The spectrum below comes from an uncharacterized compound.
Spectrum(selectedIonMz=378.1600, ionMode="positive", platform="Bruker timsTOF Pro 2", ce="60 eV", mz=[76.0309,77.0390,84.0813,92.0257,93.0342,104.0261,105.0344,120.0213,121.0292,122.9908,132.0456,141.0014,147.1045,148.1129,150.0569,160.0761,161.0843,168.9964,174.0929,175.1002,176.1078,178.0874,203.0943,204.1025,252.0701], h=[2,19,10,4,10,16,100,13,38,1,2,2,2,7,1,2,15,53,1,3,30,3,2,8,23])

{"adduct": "[M+H]+", "formula": "C17H23N5O3S", "smiles": "O=C(NCCCn1ccnn1)c1cccc(S(=O)(=O)N2CCCCC2)c1", "name": "3-(piperidine-1-sulfonyl)-N-[3-(1H-1,2,3-triazol-1-yl)propyl]benzamide"}
